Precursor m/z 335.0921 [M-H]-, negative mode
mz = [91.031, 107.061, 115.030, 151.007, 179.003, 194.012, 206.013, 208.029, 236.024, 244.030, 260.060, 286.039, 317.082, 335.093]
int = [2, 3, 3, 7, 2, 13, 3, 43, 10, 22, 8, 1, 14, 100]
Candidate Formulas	C7H19Cl2FN8O2 (+0.5 ppm), C14H9FN10 (-0.6 ppm), C15H17ClN4O3 (+1.4 ppm), C12H16F3N4O2P (+9.2 ppm); 92 CHNOPSFCl formulas within 10 ppm
Formula	C15H17ClN4O3
Precursor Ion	C15H16ClN4O3-
Fragments	317.082 C15H14ClN4O2-; 244.030 C12H7ClN3O-; 236.024 C10H7ClN3O2-; 208.029 C9H7ClN3O-; 194.012 C8H5ClN3O-
Smiles	CNC(=O)CC1CN(c2nc(O)c3ccc(Cl)cc3n2)CC1O
Instrument	Bruker timsTOF Pro 2
Collision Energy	20/40/60 eV combined
Ccs	175.4
